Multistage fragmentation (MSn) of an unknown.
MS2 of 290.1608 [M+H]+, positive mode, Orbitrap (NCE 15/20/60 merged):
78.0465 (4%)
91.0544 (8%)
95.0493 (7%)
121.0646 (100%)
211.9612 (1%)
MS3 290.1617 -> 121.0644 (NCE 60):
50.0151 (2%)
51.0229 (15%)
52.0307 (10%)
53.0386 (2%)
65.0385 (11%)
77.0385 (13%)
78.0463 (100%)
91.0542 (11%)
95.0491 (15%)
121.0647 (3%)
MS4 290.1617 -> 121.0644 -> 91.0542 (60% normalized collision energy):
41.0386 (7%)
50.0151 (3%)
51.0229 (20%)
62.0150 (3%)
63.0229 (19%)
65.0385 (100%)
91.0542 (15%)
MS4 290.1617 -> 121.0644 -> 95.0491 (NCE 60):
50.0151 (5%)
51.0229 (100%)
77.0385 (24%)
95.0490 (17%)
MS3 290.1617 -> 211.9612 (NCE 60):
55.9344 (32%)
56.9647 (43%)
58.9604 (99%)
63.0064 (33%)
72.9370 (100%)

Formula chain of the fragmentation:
C14H20N5O2+ -(C6H11N5O)-> C8H9O+ -(CH2O)-> C7H7+
C14H20N5O2+ -(C6H11N5O)-> C8H9O+ -(C2H2)-> C6H7O+
{"formula": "C14H19N5O2", "smiles": "COc1ccc(Cn2nnnc2N2CCCOCC2)cc1"}
